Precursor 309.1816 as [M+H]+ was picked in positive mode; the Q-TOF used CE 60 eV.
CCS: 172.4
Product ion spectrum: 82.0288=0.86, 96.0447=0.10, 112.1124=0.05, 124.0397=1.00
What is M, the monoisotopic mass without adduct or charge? 308.1736. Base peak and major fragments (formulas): 124.0397 C6H6NO2+; 96.0447 C5H6NO+; 82.0288 C4H4NO+. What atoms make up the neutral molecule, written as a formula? C16H24N2O4. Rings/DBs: 6. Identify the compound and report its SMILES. CCCC1(C(=O)OCC)CCCN1C(=O)c1nc(C)oc1C.
